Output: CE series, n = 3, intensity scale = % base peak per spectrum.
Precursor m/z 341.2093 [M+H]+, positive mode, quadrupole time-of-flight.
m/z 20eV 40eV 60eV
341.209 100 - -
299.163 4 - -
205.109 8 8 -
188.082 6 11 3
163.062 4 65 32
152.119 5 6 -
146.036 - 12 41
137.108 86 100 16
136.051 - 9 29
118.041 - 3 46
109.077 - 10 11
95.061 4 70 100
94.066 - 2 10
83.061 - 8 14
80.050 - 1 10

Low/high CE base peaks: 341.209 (C18H25N6O+) / 95.061 (C5H7N2+).
fragments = 188.082 C10H10N3O+, 163.062 C7H7N4O+, 146.036 C7H4N3O+, 137.108 C8H13N2+, 136.051 C6H6N3O+, 118.041 C6H4N3+, 95.061 C5H7N2+, 83.061 C4H7N2+
formula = C18H24N6O
smiles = n1cc2cc(C(=O)NC(c3cnn(C)c3)C(C)C)cnc2n1C(C)C
